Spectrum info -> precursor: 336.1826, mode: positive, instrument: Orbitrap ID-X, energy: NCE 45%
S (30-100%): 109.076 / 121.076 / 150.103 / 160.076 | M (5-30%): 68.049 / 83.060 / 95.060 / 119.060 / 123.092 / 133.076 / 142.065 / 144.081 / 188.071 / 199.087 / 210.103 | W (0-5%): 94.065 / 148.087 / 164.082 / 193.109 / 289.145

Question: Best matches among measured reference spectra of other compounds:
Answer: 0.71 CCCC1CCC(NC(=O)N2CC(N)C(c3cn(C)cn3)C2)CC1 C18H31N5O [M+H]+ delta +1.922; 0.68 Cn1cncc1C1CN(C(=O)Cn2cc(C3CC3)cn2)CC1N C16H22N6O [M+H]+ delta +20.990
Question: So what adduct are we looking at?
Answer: [M+H]+
Question: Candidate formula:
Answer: C19H21N5O
Question: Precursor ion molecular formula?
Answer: C19H22N5O+
Question: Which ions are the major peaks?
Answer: 210.103 C13H12N3+; 150.103 C8H12N3+; 121.076 C7H9N2+; 109.076 C6H9N2+; 83.060 C4H7N2+
Question: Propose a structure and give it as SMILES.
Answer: c1ccc2c(C)cc(C(=O)N3CC(N)C(c4cn(C)cn4)C3)nc2c1
